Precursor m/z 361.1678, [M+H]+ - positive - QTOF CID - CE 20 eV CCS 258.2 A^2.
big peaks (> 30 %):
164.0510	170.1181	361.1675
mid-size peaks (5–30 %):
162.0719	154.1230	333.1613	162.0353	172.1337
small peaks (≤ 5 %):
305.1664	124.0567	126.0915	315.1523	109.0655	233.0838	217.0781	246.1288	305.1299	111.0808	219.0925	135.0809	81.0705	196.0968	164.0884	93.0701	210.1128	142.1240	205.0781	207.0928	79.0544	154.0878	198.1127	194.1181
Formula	C18H21FN4O3
Smiles	C12(CCOCC1)COCCN(C(=O)c1cn(-c3ccc(F)cc3)nn1)C2
